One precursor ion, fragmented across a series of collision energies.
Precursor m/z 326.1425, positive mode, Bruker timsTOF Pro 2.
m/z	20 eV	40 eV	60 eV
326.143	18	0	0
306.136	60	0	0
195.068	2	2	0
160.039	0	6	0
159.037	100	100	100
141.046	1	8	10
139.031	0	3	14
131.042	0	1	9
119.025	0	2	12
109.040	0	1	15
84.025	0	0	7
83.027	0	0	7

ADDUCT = [M+H]+
FORMULA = C14H17F2N5O2
SMILES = Cc1noc(C2CCN(C(=O)c3cnn(C)c3C(F)F)CC2)n1
